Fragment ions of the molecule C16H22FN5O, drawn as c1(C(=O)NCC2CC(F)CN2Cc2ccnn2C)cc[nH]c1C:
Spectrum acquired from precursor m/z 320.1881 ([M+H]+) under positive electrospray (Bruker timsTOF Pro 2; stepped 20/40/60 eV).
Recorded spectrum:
pic 80.0505 / 0.04
pic 95.0614 / 0.56
pic 102.0721 / 0.03
pic 108.0453 / 1.00
pic 120.0452 / 0.06
pic 145.0780 / 0.03
pic 176.1193 / 0.21
pic 196.1253 / 0.09
pic 202.0985 / 0.25
pic 213.1520 / 0.29
pic 320.1894 / 0.58
